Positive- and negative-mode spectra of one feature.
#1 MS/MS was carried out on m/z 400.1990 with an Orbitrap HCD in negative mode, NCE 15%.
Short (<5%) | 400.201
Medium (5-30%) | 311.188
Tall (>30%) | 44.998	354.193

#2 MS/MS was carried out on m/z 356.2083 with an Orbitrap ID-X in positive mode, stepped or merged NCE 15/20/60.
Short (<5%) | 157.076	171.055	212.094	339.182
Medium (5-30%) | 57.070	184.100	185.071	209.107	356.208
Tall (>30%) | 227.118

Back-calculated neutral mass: 355.2008 from 400.1990 as [M+HCOO]-, 355.2010 from 356.2083 as [M+H]+.
Formula	C19H25N5O2
Fragments	from the [M+HCOO]- precursor, 354.193 C19H24N5O2-; 311.188 C18H23N4O-
Smiles	CC(C)(C)c1nn(-c2ccccc2)cc1C(=O)NC1CCN(C(N)=O)C1
